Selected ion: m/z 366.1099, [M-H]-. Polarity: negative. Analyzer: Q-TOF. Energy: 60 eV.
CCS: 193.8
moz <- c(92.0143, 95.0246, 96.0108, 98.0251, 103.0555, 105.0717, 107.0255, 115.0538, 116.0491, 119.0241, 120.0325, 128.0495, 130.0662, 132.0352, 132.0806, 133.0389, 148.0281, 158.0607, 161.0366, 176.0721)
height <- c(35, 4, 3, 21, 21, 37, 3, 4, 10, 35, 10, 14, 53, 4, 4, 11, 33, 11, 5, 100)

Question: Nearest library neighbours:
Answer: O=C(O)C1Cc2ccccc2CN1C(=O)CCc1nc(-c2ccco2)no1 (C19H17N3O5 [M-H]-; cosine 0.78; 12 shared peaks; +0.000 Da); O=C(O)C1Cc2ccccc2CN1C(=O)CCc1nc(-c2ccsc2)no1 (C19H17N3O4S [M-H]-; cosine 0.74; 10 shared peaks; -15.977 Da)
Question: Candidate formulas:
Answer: C19H17N3O5 (+1.0 ppm), C15H24F2NO3PS (-2.9 ppm), C14H23FNO7P (-6.6 ppm), C9H18ClF4N7O2 (+6.8 ppm), C22H19F2NS (-9.4 ppm); 107 CHNOPSFCl formulas within 10 ppm
Question: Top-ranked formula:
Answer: C19H17N3O5
Question: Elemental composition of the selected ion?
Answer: C19H16N3O5-
Question: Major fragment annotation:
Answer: 176.0721 C10H10NO2-; 148.0281 C7H4N2O2-; 130.0662 C9H8N-; 119.0241 C6H3N2O-; 105.0717 C8H9-
Question: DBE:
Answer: 13
Question: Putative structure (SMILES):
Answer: O=C(O)C1Cc2ccccc2CN1C(=O)CCc1nc(-c2ccoc2)no1
